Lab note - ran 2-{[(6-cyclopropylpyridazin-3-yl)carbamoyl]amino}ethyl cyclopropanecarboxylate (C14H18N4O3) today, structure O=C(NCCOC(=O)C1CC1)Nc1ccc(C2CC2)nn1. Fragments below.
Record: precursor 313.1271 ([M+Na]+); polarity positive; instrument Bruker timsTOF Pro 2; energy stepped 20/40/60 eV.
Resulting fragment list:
Intense [over 30%]	158.0698 [C7H9N3Na+]	178.0463
Moderate [5 to 30%]	91.0525	136.0173	178.0538	313.1281 [C14H18N4NaO3+]
Faint [up to 5%]	155.0864
CCS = 175.5
